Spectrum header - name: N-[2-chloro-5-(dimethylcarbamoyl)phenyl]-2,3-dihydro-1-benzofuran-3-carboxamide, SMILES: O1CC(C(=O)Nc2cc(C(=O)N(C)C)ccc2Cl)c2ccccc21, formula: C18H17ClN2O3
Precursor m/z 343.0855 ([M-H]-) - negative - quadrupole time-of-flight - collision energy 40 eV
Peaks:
strong (>30%): 133.029
medium (5-30%): 119.050 197.049 161.072
weak (<5%): 105.034
